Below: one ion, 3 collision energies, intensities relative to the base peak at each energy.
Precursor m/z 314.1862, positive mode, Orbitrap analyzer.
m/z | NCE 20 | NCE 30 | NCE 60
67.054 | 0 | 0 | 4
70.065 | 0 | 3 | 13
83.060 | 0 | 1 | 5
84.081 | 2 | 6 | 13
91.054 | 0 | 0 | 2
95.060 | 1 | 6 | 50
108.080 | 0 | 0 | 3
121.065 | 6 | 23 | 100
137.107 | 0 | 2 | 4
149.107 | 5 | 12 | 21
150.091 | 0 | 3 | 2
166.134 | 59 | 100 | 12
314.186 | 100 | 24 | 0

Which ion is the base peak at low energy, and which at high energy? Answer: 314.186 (C18H24N3O2+) and 121.065 (C8H9O+), respectively.
{"adduct": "[M+H]+", "fragments": "166.134 C9H16N3+, 149.107 C9H13N2+, 121.065 C8H9O+, 95.060 C5H7N2+, 84.081 C5H10N+, 70.065 C4H8N+", "formula": "C18H23N3O2", "smiles": "COc1ccc(CC(=O)N2CCCC(c3cnn(C)c3)C2)cc1"}
